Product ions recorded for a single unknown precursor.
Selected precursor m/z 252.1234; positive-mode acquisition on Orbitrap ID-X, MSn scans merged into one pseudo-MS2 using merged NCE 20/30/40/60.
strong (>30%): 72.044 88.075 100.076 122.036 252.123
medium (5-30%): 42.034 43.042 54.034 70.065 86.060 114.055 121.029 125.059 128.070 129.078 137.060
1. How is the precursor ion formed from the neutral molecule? [M+H]+
2. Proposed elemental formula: C13H17NO4
3. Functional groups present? amide; alcohol; methoxy; benzene ring
4. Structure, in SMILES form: COc1ccccc1OCC(=O)N1CC(C)(O)C1
